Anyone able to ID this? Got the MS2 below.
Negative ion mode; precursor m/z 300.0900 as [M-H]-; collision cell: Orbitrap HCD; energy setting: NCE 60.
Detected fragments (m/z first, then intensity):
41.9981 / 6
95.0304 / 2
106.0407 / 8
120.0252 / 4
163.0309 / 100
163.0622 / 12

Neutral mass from [M-H]-: 300.0900 + 1.0073 = 301.0973 Da.
20 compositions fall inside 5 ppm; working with C14H12FN5O2 (-0.8 ppm; RDBE 11).
Key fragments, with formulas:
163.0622 C7H7N4O-, loss of C7H4FNO
120.0252 C7H3FN-, loss of C7H8N4O2
41.9981 CNO-, loss of C13H11FN4O; cyanate
Fragment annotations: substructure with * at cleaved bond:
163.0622 *c1nnc(-c2cc(C)nn2C)o1
Compound: Cc1cc(-c2nnc(NC(=O)c3ccc(F)cc3)o2)n(C)n1; Formula: C14H12FN5O2
